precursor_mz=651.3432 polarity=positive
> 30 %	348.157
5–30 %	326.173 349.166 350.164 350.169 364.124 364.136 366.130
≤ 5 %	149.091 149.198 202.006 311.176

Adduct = [2M+H]+
Formula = C20H23NO3
Fragments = 326.173 C20H24NO3+
Groups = carboxylic acid; amide; benzene ring
Smiles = CC(CN(C(=O)CCc1ccc2ccccc2c1)C1CC1)C(=O)O
Name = 3-[N-cyclopropyl-3-(naphthalen-2-yl)propanamido]-2-methylpropanoic acid
Instrument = Bruker timsTOF Pro 2
Collision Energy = 20/40/60 eV combined
Ccs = 235.0
